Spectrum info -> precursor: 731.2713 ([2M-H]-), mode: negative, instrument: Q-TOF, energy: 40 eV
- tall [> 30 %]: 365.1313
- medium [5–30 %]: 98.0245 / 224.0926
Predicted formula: C18H20F2N2O4. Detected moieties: carboxylic acid, amide, lactam, benzene ring, aryl fluoride. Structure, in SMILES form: C1(NC(=O)C2CC(=O)N(c3ccc(F)cc3F)C2)CCC(C(=O)O)CC1. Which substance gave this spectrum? 4-[1-(2,4-difluorophenyl)-5-oxopyrrolidine-3-amido]cyclohexane-1-carboxylic acid.
